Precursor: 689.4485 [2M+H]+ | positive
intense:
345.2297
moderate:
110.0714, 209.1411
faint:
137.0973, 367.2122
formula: C19H28N4O2
precursor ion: C38H57N8O4+
fragments: 345.2297 C19H29N4O2+; 209.1411 C10H17N4O+; 110.0714 C5H8N3+
smiles: COC1CC(c2nnc3n2CCC3)N(C(=O)C=C2CCC(C)CC2)C1
instrument: Bruker timsTOF Pro 2
collision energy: 20/40/60 eV combined
ccs: 266.8
